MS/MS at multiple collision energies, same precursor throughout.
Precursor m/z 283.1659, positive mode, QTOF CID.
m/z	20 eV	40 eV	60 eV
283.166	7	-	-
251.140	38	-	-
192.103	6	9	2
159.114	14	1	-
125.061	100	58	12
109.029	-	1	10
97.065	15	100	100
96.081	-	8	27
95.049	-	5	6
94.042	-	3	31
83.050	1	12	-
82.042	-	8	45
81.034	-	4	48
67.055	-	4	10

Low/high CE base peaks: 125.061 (C7H9O2+) / 97.065 (C6H9O+).
- Which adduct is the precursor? [M+H]+
- Assign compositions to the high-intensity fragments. 251.140 C13H19N2O3+; 159.114 C7H15N2O2+; 125.061 C7H9O2+; 109.029 C6H5O2+; 97.065 C6H9O+; 96.081 C6H10N+; 94.042 C6H6O+; 83.050 C5H7O+
- MolecularFormula: C14H22N2O4
- Report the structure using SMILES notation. COCc1ccc(CN2CCCC(O)(CC(N)=O)C2)o1
